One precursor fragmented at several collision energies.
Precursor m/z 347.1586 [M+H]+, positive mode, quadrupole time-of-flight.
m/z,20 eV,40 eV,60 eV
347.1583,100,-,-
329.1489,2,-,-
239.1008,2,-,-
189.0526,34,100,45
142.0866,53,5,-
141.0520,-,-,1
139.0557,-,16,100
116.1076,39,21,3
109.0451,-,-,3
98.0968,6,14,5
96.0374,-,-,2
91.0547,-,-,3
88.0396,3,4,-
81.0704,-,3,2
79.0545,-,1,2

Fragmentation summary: 189.0526 C9H8F3O+; 142.0866 C7H12NO2+; 116.1076 C6H14NO+; 98.0968 C6H12N+. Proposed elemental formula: C16H21F3N2O3. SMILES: COc1ccc(C(NC(=O)N2CCCC(CO)C2)C(F)(F)F)cc1.
